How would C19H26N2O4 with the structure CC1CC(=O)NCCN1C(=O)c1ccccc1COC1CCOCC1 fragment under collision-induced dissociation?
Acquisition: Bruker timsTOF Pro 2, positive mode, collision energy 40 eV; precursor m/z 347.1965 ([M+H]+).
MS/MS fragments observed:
- LARGE (over 30%): 86.061 [C4H8NO+], 160.076 [C10H10NO+], 175.089 [C10H11N2O+], 211.074, 245.118 [C15H17O3+], 245.125, 245.132
- MEDIUM (5 to 30%): 145.091 [C10H11N+]
- SMALL (up to 5%): 175.108, 177.128 [C12H17O+], 260.025
